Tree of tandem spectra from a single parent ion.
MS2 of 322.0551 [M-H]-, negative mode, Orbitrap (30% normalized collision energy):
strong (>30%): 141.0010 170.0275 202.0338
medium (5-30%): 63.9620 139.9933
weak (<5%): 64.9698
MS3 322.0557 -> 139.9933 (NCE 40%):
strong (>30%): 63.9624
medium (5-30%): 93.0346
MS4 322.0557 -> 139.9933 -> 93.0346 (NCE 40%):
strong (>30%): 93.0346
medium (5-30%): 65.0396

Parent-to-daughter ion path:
C15H13FNO4S- -(C9H9FNO2)-> C6H4O2S-
What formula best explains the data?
C15H14FNO4S
Propose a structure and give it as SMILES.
CN(Cc1ccc(F)cc1)S(=O)(=O)c1ccc(C(=O)O)cc1
